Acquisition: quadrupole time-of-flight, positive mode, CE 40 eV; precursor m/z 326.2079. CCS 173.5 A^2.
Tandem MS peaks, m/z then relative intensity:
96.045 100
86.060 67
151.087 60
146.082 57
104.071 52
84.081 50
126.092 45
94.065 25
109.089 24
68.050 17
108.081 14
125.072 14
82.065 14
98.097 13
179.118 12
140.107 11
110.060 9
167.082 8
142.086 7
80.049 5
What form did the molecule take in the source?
[M+H]+
MolecularFormula:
C16H27N3O4
Compound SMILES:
Cc1cc(CN2CC(COCC(=O)N(C)C)OC(C)(C)C2)on1
